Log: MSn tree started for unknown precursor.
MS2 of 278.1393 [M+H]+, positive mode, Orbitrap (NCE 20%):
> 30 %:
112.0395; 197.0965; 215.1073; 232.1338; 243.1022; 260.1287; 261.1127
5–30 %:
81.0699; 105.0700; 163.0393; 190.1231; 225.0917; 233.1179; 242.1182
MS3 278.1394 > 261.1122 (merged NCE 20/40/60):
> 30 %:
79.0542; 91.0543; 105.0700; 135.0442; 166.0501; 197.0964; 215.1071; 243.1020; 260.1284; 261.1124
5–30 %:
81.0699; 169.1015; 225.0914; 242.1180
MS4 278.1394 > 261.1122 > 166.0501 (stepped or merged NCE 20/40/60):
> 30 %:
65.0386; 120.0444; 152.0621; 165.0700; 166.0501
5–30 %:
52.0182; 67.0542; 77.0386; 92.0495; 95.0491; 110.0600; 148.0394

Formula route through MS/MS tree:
C15H20NO4+ -(H3N)-> C15H17O4+
What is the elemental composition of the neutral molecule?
C15H19NO4
Proper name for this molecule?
Pinthunamide
Can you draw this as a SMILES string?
CC(=CC(=O)CC12C(=O)OC3(C)CCC1CC32)C(N)=O
